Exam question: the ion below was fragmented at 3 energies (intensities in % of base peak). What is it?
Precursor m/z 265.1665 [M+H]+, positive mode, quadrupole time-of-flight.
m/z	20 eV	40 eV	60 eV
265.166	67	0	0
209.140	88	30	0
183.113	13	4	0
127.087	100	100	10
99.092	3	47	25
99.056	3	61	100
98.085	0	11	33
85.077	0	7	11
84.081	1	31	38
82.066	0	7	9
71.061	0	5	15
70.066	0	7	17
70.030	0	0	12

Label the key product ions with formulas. 209.140 C10H17N4O+; 127.087 C6H11N2O+; 99.092 C5H11N2+; 98.085 C5H10N2+; 85.077 C4H9N2+; 84.081 C5H10N+; 70.066 C4H8N+; 70.030 C3H4NO+
Molecular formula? C13H20N4O2
Write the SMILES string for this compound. CCC(=O)N1CCCN(c2nc(C3CC3)no2)CC1
